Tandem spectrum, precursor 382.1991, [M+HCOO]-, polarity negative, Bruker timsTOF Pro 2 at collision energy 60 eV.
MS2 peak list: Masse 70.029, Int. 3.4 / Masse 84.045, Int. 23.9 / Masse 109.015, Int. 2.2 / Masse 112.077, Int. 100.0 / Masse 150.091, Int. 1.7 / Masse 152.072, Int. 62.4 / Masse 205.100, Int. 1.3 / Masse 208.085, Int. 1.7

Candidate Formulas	C17H27N3O4 (+2.2 ppm), C11H28N7O3P (+5.3 ppm), C17H27F4NO (-5.9 ppm), C17H28ClN5 (-7.2 ppm), C12H25F2N7O2 (-8.5 ppm); 24 CHNOPSFCl formulas within 10 ppm
Formula	C17H27N3O4
Fragments	152.072 C8H10NO2-; 112.077 C6H10NO-; 84.045 C4H6NO-; 70.029 C3H4NO-
Smiles	NC(=O)C1CCCC(C(=O)NCC2(O)CN(C(=O)C3CCC3)C2)C1
Name	N1-[(1-cyclobutanecarbonyl-3-hydroxyazetidin-3-yl)methyl]cyclohexane-1,3-dicarboxamide
